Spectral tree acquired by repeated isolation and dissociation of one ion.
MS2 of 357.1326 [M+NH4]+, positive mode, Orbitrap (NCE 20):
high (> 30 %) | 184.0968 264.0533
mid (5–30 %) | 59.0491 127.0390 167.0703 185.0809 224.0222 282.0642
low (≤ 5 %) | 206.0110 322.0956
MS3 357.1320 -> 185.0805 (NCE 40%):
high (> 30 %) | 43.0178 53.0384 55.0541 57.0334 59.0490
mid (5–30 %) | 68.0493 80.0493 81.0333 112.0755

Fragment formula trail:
C12H25N2O8S+ -(C3H12N2O4S)-> C9H13O4+
{"formula": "C12H21NO8S", "smiles": "CC1(C)OC2COC3(COS(N)(=O)=O)OC(C)(C)OC3C2O1", "name": "topiramate"}
